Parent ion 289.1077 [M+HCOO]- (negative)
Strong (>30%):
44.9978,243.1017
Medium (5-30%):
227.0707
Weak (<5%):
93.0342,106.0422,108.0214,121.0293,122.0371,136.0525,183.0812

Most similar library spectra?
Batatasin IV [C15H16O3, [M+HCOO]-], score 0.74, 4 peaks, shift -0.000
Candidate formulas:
C15H16O3 (-1.8 ppm), C6H18FN4O3P (-2.3 ppm), C8H13FN6O2 (+4.5 ppm), C8H16N6OS (-4.6 ppm); 9 CHNOPSFCl formulas within 5 ppm
Candidate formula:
C15H16O3
Composition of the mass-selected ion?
C16H17O5-
Which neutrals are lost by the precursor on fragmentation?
CH2O2 (formic acid from the adduct) to 243.1017
Predicted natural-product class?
Shikimates and Phenylpropanoids; Stilbenoids
Which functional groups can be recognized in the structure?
phenol; methoxy; benzene ring
Molecular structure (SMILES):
COc1cc(O)cc(CCc2cccc(O)c2)c1
Structure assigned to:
batatasin III
Organism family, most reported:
Orchidaceae
Instrument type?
Orbitrap ID-X
Energy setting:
NCE 15/20/60 merged
